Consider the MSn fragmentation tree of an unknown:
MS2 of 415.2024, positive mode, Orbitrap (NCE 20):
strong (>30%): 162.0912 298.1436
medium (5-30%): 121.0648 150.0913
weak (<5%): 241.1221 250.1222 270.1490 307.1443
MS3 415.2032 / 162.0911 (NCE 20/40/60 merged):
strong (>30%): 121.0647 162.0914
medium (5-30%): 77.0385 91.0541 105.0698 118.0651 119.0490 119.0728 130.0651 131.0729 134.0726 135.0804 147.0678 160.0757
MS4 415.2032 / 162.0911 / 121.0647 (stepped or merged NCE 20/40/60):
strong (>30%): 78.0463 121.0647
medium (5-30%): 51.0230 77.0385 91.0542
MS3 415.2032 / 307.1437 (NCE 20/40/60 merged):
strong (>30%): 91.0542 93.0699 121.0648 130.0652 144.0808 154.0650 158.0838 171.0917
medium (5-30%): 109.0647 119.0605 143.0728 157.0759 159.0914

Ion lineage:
C26H27N2O3+, minus C16H15NO2 gives C10H12NO+, minus C2H3N gives C8H9O+
C26H27N2O3+, minus C7H8O gives C19H19N2O2+
Question: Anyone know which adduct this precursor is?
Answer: [M+H]+
Question: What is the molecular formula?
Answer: C26H26N2O3
Question: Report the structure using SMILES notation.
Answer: COc1ccc(C(CNC(=O)COc2cccc(C)c2)c2c[nH]c3ccccc23)cc1
Question: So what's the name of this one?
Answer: N-[2-(1H-indol-3-yl)-2-(4-methoxyphenyl)ethyl]-2-(3-methylphenoxy)acetamide
